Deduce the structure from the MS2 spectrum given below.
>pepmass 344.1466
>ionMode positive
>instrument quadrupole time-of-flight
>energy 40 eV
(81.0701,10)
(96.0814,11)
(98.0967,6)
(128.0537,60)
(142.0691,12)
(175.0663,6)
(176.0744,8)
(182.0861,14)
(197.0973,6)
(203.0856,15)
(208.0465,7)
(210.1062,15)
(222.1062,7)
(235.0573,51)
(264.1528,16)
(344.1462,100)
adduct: [M+H]+
formula: C15H25N3O2S2
smiles: C1(c2nsc(N3CCCC(CS(C)(=O)=O)C3)n2)CCCCC1
